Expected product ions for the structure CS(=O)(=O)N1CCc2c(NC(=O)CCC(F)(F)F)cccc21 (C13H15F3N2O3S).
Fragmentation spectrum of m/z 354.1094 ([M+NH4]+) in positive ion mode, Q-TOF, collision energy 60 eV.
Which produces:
m/z | norm. int. | Annotation
:--- | :--- | :---
78.0479 | 12 | 
106.0640 | 31 | C7H8N+
116.0483 | 89 | C8H6N+
117.0564 | 41 | 
124.0085 | 13 | 
132.0668 | 20 | 
133.0752 | 100 | C8H9N2+
158.9732 | 13 | 
Ion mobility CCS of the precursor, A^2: 170.3
